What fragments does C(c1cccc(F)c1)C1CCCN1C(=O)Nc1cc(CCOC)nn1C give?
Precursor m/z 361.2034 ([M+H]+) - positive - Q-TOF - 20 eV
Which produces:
Dominant (over 30%): 180.119 [C11H15FN+] / 182.093 [C8H12N3O2+] / 361.204 [C19H26FN4O2+] | Intermediate (5 to 30%): 150.067 | Minor (up to 5%): 329.179 [C18H22FN4O+]
